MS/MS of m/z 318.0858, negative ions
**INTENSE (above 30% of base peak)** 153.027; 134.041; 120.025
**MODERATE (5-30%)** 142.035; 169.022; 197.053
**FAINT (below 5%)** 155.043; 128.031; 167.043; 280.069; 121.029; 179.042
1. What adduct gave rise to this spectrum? [M-H]-
2. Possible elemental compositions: C14H9N9O (+0.2 ppm), C16H12F3N3O (-0.5 ppm), C18H16ClF2N (-2.7 ppm); 61 CHNOPSFCl formulas within 10 ppm
3. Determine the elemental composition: C16H12F3N3O
4. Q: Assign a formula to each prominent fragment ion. 169.022 C7H3F2N2O-, 153.027 C7H3F2N2-, 142.035 C6H4F2N2-, 134.041 C8H5FN-, 120.025 C7H3FN-
5. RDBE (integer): 11
6. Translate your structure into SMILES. c1c(F)c(F)cc(NC(C)=O)c1NCc1cc(F)ccc1C#N
7. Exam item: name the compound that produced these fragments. N-(2-{[(2-cyano-5-fluorophenyl)methyl]amino}-4,5-difluorophenyl)acetamide
8. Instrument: Bruker timsTOF Pro 2
9. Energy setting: 40 eV
10. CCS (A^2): 177.7
